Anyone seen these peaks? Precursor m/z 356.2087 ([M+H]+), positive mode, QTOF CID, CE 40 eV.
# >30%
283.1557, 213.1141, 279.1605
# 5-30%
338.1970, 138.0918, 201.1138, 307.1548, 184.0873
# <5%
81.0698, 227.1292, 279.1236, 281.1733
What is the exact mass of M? 355.2008
What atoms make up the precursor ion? C19H26N5O2+
Peak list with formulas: 283.1557 C16H19N4O+, 279.1605 C17H19N4+, 213.1141 C12H13N4+
Suggest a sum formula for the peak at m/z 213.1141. C12H13N4+
Loss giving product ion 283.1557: C3H7NO
Which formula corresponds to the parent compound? C19H25N5O2
Rings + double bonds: 10
Q: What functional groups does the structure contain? amide, alcohol, pyridine, piperidine, pyrimidine
Candidate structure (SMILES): CNC(=O)CC1(O)CCCN(c2nc(-c3cccnc3)nc(C)c2C)C1
Proposed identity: 2-{1-[5,6-dimethyl-2-(pyridin-3-yl)pyrimidin-4-yl]-3-hydroxypiperidin-3-yl}-N-methylacetamide
